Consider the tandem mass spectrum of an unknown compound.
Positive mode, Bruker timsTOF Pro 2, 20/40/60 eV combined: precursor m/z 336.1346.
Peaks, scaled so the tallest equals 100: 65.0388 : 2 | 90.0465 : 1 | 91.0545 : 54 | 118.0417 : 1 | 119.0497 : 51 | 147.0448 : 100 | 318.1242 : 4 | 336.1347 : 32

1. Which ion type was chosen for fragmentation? [M+H]+
2. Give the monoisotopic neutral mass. 335.1270
3. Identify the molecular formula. C19H17N3O3
4. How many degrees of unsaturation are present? 13
5. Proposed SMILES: CN(Cc1nc2ccccc2c(=O)[nH]1)C(=O)c1ccc2c(c1)COC2
